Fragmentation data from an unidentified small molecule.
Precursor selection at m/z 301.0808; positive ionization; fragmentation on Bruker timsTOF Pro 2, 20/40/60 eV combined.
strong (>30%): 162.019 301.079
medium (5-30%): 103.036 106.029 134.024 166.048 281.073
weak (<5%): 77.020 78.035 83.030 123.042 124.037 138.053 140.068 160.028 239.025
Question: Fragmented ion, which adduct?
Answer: [M+H]+
Question: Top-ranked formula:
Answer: C13H11F3N2O3
Question: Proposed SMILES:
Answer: N1(C(=O)c2ccc3oc(=O)[nH]c3c2)CCCC1C(F)(F)F
